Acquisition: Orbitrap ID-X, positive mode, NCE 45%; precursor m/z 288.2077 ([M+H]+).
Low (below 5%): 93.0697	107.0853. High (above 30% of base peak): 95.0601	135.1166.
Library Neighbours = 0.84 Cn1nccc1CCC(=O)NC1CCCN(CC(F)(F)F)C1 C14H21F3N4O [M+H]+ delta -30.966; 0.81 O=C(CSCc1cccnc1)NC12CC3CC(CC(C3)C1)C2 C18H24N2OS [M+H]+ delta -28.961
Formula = C17H25N3O
Fragments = 135.1166 C10H15+; 95.0601 C5H7N2+
Smiles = CN(Cc1nccn1C)C(=O)C12CC3CC(CC(C3)C1)C2
